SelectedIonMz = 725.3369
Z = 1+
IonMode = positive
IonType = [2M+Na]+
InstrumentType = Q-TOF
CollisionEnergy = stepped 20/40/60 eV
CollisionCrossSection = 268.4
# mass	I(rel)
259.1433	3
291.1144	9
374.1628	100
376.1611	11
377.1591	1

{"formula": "C16H25N5O2S", "rdbe": "7"}
